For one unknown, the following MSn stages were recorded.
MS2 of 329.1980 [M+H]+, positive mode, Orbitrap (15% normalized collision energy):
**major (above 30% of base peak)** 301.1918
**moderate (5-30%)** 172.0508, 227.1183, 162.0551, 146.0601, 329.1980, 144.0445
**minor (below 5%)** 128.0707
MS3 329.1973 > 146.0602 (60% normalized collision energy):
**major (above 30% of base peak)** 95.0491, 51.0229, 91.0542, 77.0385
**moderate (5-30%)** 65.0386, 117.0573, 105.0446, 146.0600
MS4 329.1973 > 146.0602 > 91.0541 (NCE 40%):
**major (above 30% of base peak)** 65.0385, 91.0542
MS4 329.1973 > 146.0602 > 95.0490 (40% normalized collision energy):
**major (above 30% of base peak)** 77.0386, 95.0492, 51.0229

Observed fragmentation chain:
C18H25N4O2+ -(C9H17N3O)-> C9H8NO+ -(C2HNO)-> C7H7+
C18H25N4O2+ -(C9H17N3O)-> C9H8NO+ -(C3HN)-> C6H7O+
Formula	C18H24N4O2
Smiles	c1cccc(C(=O)N2CCC(OCC(C)C)CC2)c1-n1ccnn1
